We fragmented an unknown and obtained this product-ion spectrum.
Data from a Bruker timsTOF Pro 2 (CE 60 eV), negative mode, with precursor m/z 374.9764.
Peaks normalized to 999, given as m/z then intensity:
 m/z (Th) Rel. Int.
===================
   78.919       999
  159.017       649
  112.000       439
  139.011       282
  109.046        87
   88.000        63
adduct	[M-H]-
formula	C14H9BrF4N2O
groups	amide, benzene ring, pyridine, trifluoromethyl, aryl fluoride, aryl bromide
smiles	O=C(Cc1ccccc1F)Nc1ncc(C(F)(F)F)cc1Br
